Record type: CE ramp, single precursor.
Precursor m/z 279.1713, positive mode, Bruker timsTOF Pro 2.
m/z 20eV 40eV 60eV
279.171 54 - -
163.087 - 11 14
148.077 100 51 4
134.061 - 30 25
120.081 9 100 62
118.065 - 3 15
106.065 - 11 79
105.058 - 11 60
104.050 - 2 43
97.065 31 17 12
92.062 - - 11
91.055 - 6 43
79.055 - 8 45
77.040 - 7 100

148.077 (C9H10NO+) dominates at low energy and 77.040 (C6H5+) at high energy.
Q: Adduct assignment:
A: [M+H]+
Q: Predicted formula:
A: C15H22N2O3
Q: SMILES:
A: OC1(CNC(=O)c2cccc(N(C)C)c2)CCOC1C
